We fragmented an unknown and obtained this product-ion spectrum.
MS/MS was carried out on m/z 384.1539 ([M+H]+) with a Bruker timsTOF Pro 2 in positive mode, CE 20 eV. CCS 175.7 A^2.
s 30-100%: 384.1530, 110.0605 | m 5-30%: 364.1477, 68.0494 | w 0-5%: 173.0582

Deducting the [M+H]+ adduct from the precursor gives 384.1539 - 1.0073 = 383.1466 Da.
Tolerance 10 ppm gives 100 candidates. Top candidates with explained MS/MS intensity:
C13H18FN9O4 +0.1 ppm, 100%
C15H21F4N3O4 -0.5 ppm, 100%
C18H20F3N3O3 +2.5 ppm, 100%
C16H17F4N7 -4.0 ppm, 100%
The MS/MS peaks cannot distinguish C18H20F3N3O3 from C16H17F4N7. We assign C18H20F3N3O3 (+2.5 ppm error, RDBE 9).
Annotated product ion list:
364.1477 C18H20F2N3O3+, loss of hydrogen fluoride (FH)
173.0582 C9H8F3+, loss of C9H13N3O3
110.0605 C6H8NO+, loss of C12H13F3N2O2
68.0494 C4H6N+, loss of C14H15F3N2O3
Q: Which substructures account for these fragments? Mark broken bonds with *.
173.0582 *C(C)c1cccc(C(F)(F)F)c1
110.0605 *Cc1c(C)noc1C
Compound: Cc1noc(C)c1CN(C)C(=O)C(=O)NC(C)c1cccc(C(F)(F)F)c1; Formula: C18H20F3N3O3
